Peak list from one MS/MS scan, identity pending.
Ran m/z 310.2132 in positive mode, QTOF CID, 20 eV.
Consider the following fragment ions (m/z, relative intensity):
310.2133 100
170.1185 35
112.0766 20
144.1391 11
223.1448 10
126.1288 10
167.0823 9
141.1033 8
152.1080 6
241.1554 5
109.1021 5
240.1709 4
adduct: [M+H]+
formula: C16H27N3O3
smiles: CCCc1ncc(CNC(=O)N2CCC(O)CC(C)(C)C2)o1
